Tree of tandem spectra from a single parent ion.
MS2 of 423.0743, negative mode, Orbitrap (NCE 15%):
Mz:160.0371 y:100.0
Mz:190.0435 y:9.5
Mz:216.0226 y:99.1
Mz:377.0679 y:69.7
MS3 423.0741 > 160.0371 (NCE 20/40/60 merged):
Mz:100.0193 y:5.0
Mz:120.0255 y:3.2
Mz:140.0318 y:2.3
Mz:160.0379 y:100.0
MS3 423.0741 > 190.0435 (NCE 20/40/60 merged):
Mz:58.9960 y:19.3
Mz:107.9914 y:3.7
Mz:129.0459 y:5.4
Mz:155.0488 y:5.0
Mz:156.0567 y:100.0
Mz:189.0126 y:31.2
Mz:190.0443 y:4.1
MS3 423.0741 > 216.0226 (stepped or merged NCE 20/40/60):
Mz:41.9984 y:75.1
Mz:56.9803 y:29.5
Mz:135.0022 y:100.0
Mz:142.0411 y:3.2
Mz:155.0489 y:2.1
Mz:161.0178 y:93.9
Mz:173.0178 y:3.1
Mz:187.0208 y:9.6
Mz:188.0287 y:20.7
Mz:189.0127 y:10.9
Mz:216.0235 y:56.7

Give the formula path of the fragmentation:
C18H14F3N4O3S- -(C11H9N3O3S)-> C7H5F3N-
ADDUCT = [M+HCOO]-
FORMULA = C17H13F3N4OS
SMILES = O=C(NCc1nccnc1-c1ccsc1)Nc1ccc(C(F)(F)F)cc1
